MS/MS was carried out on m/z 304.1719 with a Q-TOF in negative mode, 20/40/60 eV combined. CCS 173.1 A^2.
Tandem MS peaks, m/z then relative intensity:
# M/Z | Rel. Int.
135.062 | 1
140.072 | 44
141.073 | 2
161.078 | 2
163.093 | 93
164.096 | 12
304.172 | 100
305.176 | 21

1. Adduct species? [M-H]-
2. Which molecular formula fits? C18H24FNO2
3. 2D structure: O=C(NCC1CCCC1O)C1(c2cccc(F)c2)CCCC1
